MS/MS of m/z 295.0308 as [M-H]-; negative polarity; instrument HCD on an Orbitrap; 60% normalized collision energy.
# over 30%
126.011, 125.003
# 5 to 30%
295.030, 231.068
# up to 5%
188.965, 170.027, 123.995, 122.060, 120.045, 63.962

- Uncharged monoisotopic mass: 296.0386
- Parent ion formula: C13H12ClN2O2S-
- Main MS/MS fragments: 126.011 C6H5ClN-, 123.995 C6H3ClN-
- Give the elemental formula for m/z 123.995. C6H3ClN-
- Mass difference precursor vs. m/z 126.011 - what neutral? C7H7NO2S
- what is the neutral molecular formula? C13H13ClN2O2S
- Unsaturation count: 8
- List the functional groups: aniline nitrogen; sulfonamide; benzene ring; aryl chloride
- Tentative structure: Clc1ccc(NS(=O)(=O)c2ccc(C)c(N)c2)cc1
